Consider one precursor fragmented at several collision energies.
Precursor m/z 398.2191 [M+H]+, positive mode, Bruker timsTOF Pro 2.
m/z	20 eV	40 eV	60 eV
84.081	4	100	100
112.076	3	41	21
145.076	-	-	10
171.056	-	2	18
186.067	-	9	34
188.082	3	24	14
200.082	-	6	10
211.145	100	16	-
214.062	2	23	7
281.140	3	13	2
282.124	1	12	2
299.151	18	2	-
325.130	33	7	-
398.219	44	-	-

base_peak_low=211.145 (C11H19N2O2+); base_peak_high=84.081 (C5H10N+)
formula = C21H27N5O3
smiles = CC(C)CNC(=O)N1CCCC(C(=O)Nc2ccc(Oc3ncccn3)cc2)C1
